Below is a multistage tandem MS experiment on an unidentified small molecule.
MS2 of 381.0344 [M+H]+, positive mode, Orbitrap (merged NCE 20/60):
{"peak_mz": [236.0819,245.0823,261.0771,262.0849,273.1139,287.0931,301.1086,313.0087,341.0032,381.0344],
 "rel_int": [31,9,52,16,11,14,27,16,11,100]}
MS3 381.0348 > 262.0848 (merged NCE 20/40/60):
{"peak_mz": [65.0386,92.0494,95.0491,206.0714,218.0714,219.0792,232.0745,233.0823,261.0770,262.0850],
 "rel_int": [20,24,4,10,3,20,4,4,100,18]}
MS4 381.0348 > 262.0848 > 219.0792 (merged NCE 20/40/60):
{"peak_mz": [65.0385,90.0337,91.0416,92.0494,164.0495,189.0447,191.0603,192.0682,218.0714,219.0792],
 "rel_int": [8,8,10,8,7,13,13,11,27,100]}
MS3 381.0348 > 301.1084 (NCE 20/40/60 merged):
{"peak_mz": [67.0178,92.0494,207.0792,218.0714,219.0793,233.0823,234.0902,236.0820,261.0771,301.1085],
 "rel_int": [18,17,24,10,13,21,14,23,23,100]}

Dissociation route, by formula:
C18H14BrN4O+ -(C3H4Br)-> C15H10N4O+ -(CHNO)-> C14H9N3+
C18H14BrN4O+ -(BrH)-> C18H13N4O+
{"formula": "C18H13BrN4O", "smiles": "CC#CC(=O)Nc1ccc2ncnc(Nc3cccc(Br)c3)c2c1"}
